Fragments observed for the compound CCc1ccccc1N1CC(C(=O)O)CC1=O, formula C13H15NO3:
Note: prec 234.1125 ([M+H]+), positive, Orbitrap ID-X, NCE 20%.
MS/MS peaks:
High, 30-100%: 134.0964, 234.1124. Mid, 5-30%: 188.1069. Low, 0-5%: 206.0811, 216.1020.
